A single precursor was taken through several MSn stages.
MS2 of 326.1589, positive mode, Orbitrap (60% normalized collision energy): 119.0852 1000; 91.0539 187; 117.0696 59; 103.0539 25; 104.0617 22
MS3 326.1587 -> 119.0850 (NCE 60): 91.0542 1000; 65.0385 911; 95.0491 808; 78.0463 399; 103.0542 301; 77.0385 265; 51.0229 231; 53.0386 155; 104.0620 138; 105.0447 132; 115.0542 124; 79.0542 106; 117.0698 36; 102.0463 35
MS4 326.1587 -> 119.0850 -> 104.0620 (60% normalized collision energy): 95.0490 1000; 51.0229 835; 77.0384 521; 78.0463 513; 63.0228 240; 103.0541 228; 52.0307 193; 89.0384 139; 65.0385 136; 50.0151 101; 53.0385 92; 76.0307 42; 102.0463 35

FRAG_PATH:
C15H19F3N5+ -(C6H8F3N5)-> C9H11+ -(CH3)-> C8H8+
1. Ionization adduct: [M+H]+
2. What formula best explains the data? C15H18F3N5
3. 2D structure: Cc1cccc(C)c1Cn1nnc(C2(C(F)(F)F)CCCN2)n1
